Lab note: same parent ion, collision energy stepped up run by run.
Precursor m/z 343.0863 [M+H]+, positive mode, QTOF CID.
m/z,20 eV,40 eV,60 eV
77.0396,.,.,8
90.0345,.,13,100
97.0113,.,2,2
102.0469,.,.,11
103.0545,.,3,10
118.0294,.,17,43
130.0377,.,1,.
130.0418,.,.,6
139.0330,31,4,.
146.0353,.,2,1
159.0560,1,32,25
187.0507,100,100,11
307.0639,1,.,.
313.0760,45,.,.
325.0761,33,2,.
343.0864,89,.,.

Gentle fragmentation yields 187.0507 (C10H7N2O2+) as the main ion, while stronger fragmentation makes 90.0345 (C6H4N+) the main ion.
FRAGMENTS: 325.0761 C16H13N4O2S+, 313.0760 C15H13N4O2S+, 187.0507 C10H7N2O2+, 159.0560 C9H7N2O+, 139.0330 C6H7N2S+, 118.0294 C7H4NO+, 90.0345 C6H4N+
FORMULA: C16H14N4O3S
NAME: 3-(5-methyl-1,3,4-oxadiazol-2-yl)-N-{4H,6H,7H-pyrano[4,3-d][1,3]thiazol-2-yl}benzamide
SMILES: c1ccc(-c2nnc(C)o2)cc1C(=O)Nc1nc2c(s1)COCC2
